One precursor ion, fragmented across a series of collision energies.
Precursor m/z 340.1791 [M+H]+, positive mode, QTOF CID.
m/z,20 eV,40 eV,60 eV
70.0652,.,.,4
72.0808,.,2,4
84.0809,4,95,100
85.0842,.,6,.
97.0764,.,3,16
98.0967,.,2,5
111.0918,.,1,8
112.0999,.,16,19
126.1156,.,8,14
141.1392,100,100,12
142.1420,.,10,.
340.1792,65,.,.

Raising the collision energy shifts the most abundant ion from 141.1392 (C8H17N2+) to 84.0809 (C5H10N+).
Neutral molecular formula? C17H26ClN3O2
Structure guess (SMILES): CCN1CCN(C(C)C(=O)Nc2cc(C)c(Cl)cc2OC)CC1
